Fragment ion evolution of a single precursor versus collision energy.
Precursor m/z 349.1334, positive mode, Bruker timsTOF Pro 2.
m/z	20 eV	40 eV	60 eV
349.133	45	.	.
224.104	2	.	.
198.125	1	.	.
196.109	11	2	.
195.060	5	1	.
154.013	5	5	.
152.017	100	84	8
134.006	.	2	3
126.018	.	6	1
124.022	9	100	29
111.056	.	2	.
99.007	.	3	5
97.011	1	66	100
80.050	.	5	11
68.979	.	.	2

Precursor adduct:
[M+H]+
Peak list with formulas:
196.109 C9H14N3O2+, 152.017 C7H6NOS+, 124.022 C6H6NS+
Deduce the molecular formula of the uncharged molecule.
C16H20N4O3S
2D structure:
CC(C)c1nnc(C2CN(C(=O)c3scnc3C3CC3)CCO2)o1
